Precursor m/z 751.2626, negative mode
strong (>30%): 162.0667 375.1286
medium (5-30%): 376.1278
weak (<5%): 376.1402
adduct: [2M-H]-
neutral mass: 376.1347
formula: C18H18F2N4O3
smiles: Cn1nc(-c2ccco2)cc1NC(=O)NCc1cccc(OCC(F)F)c1
instrument: Bruker timsTOF Pro 2
collision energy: 40 eV
ccs: 264.1
